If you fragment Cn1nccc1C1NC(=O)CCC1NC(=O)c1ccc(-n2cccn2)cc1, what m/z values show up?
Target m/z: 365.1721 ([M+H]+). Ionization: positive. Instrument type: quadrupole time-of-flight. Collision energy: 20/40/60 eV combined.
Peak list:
365.1727 5
178.1017 7
177.1138 16
171.0557 100
143.0607 20
142.0530 6
116.0500 17
